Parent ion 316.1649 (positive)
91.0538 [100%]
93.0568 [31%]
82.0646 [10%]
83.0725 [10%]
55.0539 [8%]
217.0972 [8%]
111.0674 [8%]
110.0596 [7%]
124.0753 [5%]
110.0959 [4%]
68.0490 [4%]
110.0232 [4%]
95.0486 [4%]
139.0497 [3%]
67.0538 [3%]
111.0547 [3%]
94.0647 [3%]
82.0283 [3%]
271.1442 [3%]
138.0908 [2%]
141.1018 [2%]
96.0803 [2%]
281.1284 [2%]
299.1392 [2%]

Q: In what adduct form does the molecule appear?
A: [M+H]+
Q: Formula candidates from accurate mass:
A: C17H21N3O3 (-2.1 ppm), C10H18FN9O2 (+2.8 ppm), C10H21N9OS (-4.3 ppm); 16 CHNOPSFCl formulas within 5 ppm
Q: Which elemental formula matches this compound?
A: C17H21N3O3
Q: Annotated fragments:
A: 217.0972 C12H13N2O2+, 111.0674 C6H9NO+, 110.0596 C6H8NO+, 93.0568 C6H7N+, 91.0538 C7H7+, 83.0725 C5H9N+, 82.0646 C5H8N+, 55.0539 C4H7+
Q: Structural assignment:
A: NC(=O)C1CCN(C2CC(=O)N(Cc3ccccc3)C2=O)CC1
Q: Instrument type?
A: Orbitrap ID-X
Q: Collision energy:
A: NCE 60
